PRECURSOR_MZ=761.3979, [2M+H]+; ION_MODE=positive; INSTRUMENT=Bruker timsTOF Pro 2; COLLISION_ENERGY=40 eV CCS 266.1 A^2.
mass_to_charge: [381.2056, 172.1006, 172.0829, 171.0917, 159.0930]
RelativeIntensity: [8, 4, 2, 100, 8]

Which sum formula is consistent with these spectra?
C20H24N6O2
Which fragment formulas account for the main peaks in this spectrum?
172.1006 C11H12N2+; 171.0917 C11H11N2+; 159.0930 C10H11N2+
Candidate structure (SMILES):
Cc1noc(C2CCCN(C(=O)NCc3cnn(Cc4ccccc4)c3)C2)n1
Best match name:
N-[(1-benzyl-1H-pyrazol-4-yl)methyl]-3-(3-methyl-1,2,4-oxadiazol-5-yl)piperidine-1-carboxamide
